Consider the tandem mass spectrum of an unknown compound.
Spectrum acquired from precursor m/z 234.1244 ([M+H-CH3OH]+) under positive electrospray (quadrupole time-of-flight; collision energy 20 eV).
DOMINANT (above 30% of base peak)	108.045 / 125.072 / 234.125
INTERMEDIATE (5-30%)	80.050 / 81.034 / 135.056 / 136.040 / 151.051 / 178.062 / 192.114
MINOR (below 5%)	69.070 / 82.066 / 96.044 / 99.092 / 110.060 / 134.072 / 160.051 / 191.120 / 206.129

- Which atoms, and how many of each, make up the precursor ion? C12H16N3O2+
- What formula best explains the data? C13H19N3O3
- Functional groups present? methoxy, aniline nitrogen, furan
- Assigned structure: COCc1ccc(CNc2nnc(C(C)(C)C)o2)o1
- Which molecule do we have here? 5-tert-butyl-N-{[5-(methoxymethyl)furan-2-yl]methyl}-1,3,4-oxadiazol-2-amine
